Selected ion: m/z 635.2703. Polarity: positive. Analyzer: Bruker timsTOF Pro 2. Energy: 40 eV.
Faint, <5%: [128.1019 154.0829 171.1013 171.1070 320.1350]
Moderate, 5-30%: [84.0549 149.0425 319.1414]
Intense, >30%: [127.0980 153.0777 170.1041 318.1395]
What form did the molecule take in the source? [2M+H]+. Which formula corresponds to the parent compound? C15H19N5OS. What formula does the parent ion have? C30H39N10O2S2+. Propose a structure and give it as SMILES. CC(NC(=O)NC1CCSc2ccccc21)c1nncn1C.
